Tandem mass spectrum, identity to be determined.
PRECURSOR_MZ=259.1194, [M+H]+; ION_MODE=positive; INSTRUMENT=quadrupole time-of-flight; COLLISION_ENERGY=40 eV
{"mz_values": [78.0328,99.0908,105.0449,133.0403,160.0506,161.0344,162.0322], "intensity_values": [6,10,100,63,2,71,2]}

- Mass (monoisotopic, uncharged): 258.1117
- MS2 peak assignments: 133.0403 C7H5N2O+, 105.0449 C6H5N2+, 99.0908 C5H11N2+
- What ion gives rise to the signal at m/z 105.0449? C6H5N2+
- Anyone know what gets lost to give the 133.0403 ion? C6H10N2O
- Anyone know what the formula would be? C13H14N4O2
- Structure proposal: CC(C)Cc1noc(-c2cccc3[nH]c(=O)[nH]c23)n1
